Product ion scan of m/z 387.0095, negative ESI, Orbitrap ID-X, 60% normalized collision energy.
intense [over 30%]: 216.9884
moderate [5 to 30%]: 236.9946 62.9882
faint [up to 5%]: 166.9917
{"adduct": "[M+HCOO]-", "formula": "C8H5F11O2", "fragments": "236.9946 C7HF8-", "name": "2H,2H,3H,3H-Perfluorooctanoic acid", "smiles": "O=C(O)CCC(F)(F)C(F)(F)C(F)(F)C(F)(F)C(F)(F)F"}
